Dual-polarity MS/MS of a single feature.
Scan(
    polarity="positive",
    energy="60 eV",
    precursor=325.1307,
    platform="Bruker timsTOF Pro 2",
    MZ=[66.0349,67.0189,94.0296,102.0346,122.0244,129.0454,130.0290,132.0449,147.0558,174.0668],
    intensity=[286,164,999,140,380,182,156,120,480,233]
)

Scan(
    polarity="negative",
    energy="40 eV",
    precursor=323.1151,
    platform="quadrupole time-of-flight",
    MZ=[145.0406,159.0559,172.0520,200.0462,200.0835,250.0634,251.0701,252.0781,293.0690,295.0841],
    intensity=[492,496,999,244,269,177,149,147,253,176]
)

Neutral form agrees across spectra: 324.1234 from 325.1307 as [M+H]+, 324.1224 from 323.1151 as [M-H]-.
Question: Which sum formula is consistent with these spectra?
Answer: C17H16N4O3
Question: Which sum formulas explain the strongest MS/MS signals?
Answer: from the [M+H]+ precursor, 174.0668 C9H8N3O+, 147.0558 C8H7N2O+, 122.0244 C6H4NO2+, 94.0296 C5H4NO+, 66.0349 C4H4N+
Question: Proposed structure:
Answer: CCN(Cc1nc2ccccc2c(=O)[nH]1)C(=O)c1cc[nH]c(=O)c1
